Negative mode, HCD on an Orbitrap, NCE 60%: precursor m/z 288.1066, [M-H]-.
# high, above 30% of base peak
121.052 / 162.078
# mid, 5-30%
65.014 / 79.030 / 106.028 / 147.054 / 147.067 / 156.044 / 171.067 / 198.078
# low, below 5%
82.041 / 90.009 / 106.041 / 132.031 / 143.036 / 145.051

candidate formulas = C14H13F2N5 (-0.1 ppm), C7H21FN5O2PS (+0.4 ppm), C10H18F3NO5 (+0.6 ppm), C11H22F3NS2 (-2.4 ppm), C11H14F3N5O (-4.0 ppm); 12 CHNOPSFCl formulas within 5 ppm
formula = C11H14F3N5O
fragments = 171.067 C9H7N4-, 162.078 C7H8N5-, 156.044 C8H4N4-, 147.067 C7H7N4-, 147.054 C6H5N5-
smiles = Cc1nc(NC(CO)CC(F)(F)F)c2cnn(C)c2n1
